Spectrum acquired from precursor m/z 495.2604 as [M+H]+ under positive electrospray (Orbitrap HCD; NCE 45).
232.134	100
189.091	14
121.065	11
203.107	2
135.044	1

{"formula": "C27H34N4O5", "smiles": "COc1ccc(C(=O)C2CCN(CC(=O)N(Cc3nc4c(c(=O)[nH]3)COCC4)CC3CC3)CC2)cc1", "name": "NVP-TNKS656"}
